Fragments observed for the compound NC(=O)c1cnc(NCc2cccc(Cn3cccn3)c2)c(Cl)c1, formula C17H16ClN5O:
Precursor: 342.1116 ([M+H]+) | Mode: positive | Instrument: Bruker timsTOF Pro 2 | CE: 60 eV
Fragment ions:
mz,intensity,formula
77.0394,69,C6H5+
91.0549,52,C7H7+
103.0548,75,C8H7+
111.9955,91,C5H3ClN+
120.0812,46,C8H10N+
144.0813,57,
155.0012,100,C6H4ClN2O+
156.0687,55,C10H8N2+
170.0848,38,
193.0769,50,C13H9N2+
238.0981,68,C14H12N3O+
258.0439,62,C13H9ClN3O+
